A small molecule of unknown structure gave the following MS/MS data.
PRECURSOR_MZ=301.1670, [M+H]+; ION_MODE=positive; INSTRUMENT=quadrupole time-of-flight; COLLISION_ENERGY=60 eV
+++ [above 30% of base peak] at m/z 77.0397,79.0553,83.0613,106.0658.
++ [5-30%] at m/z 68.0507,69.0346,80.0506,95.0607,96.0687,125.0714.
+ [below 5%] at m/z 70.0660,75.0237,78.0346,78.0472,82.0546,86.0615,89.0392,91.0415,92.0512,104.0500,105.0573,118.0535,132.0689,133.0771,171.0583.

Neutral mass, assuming [M+H]+: 301.1670 - 1.0073 = 300.1597 Da.
Note: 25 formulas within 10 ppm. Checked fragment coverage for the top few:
C13H21FN4O3 -0.2 ppm, 100%
C14H25N2O3P -1.9 ppm, 100%
C16H20N4O2 +3.7 ppm, 100%
C13H24N4O2S -7.6 ppm, 100%
Candidate C16H20N4O2 preferred (+3.7 ppm, RDBE 9); candidates such as C13H21FN4O3 achieve the same coverage only with more heteroatom kinds.
Fragments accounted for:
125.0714 C6H9N2O+, loss of C10H12N2O
106.0658 C7H8N+, loss of C9H13N3O2
96.0687 C5H8N2+, loss of C11H13N2O2
95.0607 C5H7N2+, loss of C11H14N2O2
83.0613 C4H7N2+, loss of C12H14N2O2
80.0506 C5H6N+, loss of C11H15N3O2
77.0397 C6H5+, loss of C10H16N4O2
69.0346 C4H5O+, loss of C12H16N4O
68.0507 C4H6N+, loss of C12H15N3O2
Explained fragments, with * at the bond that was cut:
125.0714 *C(O)C(*)n1cc(C)cn1
106.0658 *c1[nH]ccc1C1CC1
96.0687 *C(*)n1cc(C)cn1
95.0607 *C(*)n1cc(C)cn1
Answer: C16H20N4O2, C(=O)(NC1CC(O)C1n1cc(C)cn1)c1[nH]ccc1C1CC1
Without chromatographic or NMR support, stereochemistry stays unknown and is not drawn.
